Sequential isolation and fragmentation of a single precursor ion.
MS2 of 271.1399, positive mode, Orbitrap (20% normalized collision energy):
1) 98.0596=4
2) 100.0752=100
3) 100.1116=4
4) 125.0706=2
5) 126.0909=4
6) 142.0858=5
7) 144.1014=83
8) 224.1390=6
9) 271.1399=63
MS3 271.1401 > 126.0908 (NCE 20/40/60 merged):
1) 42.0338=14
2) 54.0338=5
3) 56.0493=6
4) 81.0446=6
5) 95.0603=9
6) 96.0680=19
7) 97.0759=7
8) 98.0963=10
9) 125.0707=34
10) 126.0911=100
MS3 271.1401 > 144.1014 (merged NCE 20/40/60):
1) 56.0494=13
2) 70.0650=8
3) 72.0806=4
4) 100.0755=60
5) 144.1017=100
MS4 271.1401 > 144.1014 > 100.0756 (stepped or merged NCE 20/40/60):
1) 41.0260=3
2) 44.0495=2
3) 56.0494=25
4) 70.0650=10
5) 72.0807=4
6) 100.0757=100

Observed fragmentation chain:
C11H19N4O4+ -(C4H7N3O3)-> C7H12NO+
C11H19N4O4+ -(C4H5N3O2)-> C7H14NO2+ -(C2H4O)-> C5H10NO+
ADDUCT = [M+H]+
FORMULA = C11H18N4O4
SMILES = [N+](=O)([O-])c1cnc(C)n1CC(O)CN1CCOCC1
NAME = Morinidazole (R enantiomer)
